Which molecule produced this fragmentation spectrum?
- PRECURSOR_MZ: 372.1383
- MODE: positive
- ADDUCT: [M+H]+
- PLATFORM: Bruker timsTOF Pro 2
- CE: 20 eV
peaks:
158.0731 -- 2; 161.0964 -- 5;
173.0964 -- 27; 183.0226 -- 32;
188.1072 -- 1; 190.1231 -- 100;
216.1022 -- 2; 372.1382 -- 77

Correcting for [M+H]+, the parent compound comes out at 372.1383 - 1.0073 = 371.1310 Da.
Formula: C19H21N3O3S, +1.8 ppm, RDBE 11 (one of 96 candidates at 10 ppm).
Here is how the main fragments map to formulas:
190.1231 C12H16NO+, loss of C7H6N2O2S
183.0226 C7H7N2O2S+, loss of C12H15NO
173.0964 C12H13O+, loss of C7H9N3O2S
161.0964 C11H13O+, loss of C8H9N3O2S
Explained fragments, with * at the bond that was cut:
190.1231 *N1Cc2ccc(OC)cc2C2(CC2)C1
183.0226 *C(=O)Nc1nc2c(s1)COCC2
173.0964 *Cc1ccc(OC)cc1C1(C*)CC1
Pretty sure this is COc1ccc2c(c1)C1(CC1)CN(C(=O)Nc1nc3c(s1)COCC3)C2 - formula checks out as C19H21N3O3S.
